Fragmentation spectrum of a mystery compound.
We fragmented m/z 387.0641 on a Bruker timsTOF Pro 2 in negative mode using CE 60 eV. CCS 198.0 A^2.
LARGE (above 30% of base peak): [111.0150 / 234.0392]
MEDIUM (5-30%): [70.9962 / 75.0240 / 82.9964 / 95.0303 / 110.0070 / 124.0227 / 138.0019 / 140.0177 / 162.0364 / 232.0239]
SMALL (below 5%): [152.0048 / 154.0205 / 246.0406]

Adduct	[M-H]-
Neutral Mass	388.0715
Precursor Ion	C19H16FN2O2S2-
Formula	C19H17FN2O2S2
Rdbe	12
Smiles	s1cccc1CCNC(=O)c1sc(NC(=O)c2cccc(F)c2)cc1C
